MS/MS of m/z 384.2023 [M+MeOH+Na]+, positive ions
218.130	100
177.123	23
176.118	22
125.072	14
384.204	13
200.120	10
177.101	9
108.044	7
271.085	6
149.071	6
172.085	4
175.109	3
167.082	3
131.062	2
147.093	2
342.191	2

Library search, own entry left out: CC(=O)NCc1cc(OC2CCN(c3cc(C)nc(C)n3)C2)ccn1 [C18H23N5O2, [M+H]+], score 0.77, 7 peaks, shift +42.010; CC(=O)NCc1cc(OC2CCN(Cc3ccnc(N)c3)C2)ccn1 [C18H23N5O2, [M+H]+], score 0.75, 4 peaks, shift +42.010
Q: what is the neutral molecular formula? C17H23N5O2
Main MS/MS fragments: 218.130 C12H16N3O+; 176.118 C10H14N3+; 125.072 C6H9N2O+
Connectivity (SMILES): CC(=O)NCc1cc(OC2CCN(CCn3cccn3)C2)ccn1
MS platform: Bruker timsTOF Pro 2
Which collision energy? 40 eV
Collision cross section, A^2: 185.7
